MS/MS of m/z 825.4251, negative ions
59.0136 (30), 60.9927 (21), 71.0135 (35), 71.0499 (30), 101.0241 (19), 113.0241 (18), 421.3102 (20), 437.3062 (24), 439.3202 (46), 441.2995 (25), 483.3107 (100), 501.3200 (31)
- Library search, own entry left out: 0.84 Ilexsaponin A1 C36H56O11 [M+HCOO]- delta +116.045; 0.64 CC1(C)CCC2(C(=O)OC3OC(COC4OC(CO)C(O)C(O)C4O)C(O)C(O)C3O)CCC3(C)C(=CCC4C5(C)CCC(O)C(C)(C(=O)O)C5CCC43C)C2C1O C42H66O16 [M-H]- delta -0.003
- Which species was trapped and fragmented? [M-H]-
- Based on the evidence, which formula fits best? C42H66O16
- What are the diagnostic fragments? 113.0241 = hexuronic-acid or hexose ring fragment, 59.0136 = acetate or sugar cross-ring ion
- To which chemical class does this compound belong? Prenol lipids / Terpene glycosides
- Proposed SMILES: CC1CCC2(C(=O)OC3OC(COC4OC(CO)C(O)C(O)C4O)C(O)C(O)C3O)CCC3(C)C(=CCC4C5(C)CCC(O)C(C)(C(=O)O)C5CCC43C)C2C1(C)O
- Which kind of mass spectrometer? Orbitrap ID-X
- Collision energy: 60% (normalized)
